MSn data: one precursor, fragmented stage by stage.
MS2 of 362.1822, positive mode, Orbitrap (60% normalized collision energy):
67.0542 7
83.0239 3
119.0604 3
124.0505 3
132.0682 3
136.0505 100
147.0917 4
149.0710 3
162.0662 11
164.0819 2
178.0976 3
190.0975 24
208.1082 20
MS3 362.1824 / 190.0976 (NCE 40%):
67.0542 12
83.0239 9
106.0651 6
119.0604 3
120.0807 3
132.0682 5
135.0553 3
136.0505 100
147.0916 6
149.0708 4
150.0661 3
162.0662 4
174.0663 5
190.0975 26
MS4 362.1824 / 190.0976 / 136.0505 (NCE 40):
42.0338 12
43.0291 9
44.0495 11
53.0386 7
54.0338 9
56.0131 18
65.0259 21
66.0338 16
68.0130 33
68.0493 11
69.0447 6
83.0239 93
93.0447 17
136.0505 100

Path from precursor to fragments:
C17H24N5O4+, minus C7H12N2O3 gives C10H12N3O+, minus C4H6 gives C6H6N3O+
adduct	[M+H]+
formula	C17H23N5O4
smiles	CC(C)c1cc(NC(=O)C(=O)Nc2cc(C3CCCOC3)nn2C)no1
